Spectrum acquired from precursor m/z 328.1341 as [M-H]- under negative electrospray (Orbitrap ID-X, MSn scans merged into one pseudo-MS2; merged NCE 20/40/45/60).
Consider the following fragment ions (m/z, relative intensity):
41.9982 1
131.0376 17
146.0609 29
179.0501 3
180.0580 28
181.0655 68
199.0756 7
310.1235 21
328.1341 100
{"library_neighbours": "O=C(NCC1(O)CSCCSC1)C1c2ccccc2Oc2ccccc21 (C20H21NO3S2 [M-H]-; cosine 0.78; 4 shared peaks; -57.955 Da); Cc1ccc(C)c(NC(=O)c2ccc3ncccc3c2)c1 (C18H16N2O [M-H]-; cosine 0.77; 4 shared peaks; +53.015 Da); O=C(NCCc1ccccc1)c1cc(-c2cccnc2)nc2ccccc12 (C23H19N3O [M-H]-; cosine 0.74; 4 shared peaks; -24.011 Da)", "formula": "C22H19NO2", "precursor_ion": "C22H18NO2-", "neutral_losses": "H2O (water) to 310.1235", "smiles": "CCc1ccccc1NC(=O)c1ccc(C(=O)c2ccccc2)cc1"}
